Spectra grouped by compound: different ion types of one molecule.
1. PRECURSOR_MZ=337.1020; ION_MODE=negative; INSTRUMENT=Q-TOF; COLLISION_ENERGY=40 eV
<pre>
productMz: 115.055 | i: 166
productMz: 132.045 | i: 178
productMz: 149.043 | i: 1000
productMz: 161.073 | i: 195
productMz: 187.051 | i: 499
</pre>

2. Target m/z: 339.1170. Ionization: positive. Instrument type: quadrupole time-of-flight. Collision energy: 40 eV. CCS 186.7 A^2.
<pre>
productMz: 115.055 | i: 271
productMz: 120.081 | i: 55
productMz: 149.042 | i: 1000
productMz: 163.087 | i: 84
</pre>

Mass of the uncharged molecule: 338.1093 from 337.1020 as [M-H]-; 338.1097 from 339.1170 as [M+H]+.
- Deduce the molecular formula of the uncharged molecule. C19H18N2O2S
- Major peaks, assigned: from the [M-H]- precursor, 187.051 C10H7N2O2-, 161.073 C9H9N2O-, 149.043 C9H9S-, 132.045 C8H6NO-, 115.055 C9H7-
- Predicted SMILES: O=C1NCCc2ccc(NC(=O)C3SCCc4ccccc43)cc21
